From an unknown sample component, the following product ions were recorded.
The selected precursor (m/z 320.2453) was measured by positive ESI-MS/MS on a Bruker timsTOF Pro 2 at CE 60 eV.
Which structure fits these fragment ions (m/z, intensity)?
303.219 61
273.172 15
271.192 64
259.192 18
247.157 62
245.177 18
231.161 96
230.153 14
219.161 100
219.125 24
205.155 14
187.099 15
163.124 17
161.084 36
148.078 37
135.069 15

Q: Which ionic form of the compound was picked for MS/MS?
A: [M+H]+
Q: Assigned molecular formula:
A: C17H29N5O
Q: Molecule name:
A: 1-[(2S,4S)-1-[6-(4,4-dimethylpiperidin-1-yl)pyrimidin-4-yl]-4-methoxypyrrolidin-2-yl]methanamine
Q: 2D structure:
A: COC1CC(CN)N(c2cc(N3CCC(C)(C)CC3)ncn2)C1
